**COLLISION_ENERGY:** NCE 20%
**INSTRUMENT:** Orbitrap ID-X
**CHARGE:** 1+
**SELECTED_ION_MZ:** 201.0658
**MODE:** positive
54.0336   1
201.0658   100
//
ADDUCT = [M+H]+
FORMULA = C11H8N2O2
PRECURSOR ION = C11H9N2O2+
SMILES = O=C(O)c1cnnc(-c2ccccc2)c1
